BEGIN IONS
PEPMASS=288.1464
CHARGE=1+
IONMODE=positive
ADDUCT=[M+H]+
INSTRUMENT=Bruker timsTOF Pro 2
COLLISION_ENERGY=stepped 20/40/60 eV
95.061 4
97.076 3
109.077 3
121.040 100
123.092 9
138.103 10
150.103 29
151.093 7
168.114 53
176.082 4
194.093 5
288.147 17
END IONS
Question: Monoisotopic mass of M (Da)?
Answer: 287.1382
Question: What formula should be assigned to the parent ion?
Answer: C14H18N5O2+
Question: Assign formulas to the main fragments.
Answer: 168.114 C8H14N3O+, 150.103 C8H12N3+, 121.040 C6H5N2O+
Question: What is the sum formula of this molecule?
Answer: C14H17N5O2
Question: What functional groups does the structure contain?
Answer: urea; pyridine; imidazole
Question: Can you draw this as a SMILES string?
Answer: Cn1ccnc1C1OCCC1NC(=O)Nc1cccnc1
